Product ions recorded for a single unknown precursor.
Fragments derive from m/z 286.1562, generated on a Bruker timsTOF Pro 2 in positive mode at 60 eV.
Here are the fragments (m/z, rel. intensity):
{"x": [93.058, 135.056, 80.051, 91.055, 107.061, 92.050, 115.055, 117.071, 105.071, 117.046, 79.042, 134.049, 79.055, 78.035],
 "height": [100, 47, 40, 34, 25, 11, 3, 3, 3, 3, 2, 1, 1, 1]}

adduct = [M+H]+
formula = C16H19N3O2
smiles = c1ccc(CC(CO)NC(=O)NCc2ccncc2)cc1
